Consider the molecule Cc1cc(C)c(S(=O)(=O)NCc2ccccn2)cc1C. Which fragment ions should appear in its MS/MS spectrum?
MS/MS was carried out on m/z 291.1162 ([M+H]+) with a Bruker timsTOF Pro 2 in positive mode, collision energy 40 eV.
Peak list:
[77.039,4], [79.054,4], [91.054,52], [92.050,16], [93.070,4], [103.054,7], [104.062,6], [107.061,10], [115.054,3], [117.070,16], [119.086,100], [171.023,3]
CCS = 168.3
